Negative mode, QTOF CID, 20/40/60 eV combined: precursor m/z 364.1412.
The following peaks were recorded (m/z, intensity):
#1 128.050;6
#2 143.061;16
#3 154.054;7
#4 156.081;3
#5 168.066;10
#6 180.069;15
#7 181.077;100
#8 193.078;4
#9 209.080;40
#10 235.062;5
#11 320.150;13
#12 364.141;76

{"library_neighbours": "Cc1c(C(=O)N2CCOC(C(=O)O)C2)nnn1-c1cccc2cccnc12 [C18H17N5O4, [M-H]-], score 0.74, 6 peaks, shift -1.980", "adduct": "[M-H]-", "formula": "C19H19N5O3", "fragments": "235.062 C13H7N4O-; 209.080 C9H11N3O3-; 128.050 C9H6N-", "name": "2-{N-cyclopropyl-1-[5-methyl-1-(quinolin-5-yl)-1H-1,2,3-triazol-4-yl]formamido}propanoic acid", "smiles": "Cc1c(C(=O)N(C2CC2)C(C)C(=O)O)nnn1-c1cccc2ncccc12"}
